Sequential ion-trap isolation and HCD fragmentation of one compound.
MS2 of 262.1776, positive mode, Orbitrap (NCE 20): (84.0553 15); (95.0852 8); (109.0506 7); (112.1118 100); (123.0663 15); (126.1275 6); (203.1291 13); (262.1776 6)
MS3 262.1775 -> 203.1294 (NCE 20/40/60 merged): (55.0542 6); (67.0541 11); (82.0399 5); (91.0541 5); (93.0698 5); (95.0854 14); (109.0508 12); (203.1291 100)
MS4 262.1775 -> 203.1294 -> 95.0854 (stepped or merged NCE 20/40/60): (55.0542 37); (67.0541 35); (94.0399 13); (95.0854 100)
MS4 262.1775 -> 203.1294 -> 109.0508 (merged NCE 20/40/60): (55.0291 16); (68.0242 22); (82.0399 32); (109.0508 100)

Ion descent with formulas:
C12H20N7+ -(CH5N3)-> C11H15N4+ -(C4H4N4)-> C7H11+
{"adduct": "[M+H]+", "formula": "C12H19N7", "smiles": "CNC1(CNc2nccn3nnnc23)CCCCC1"}
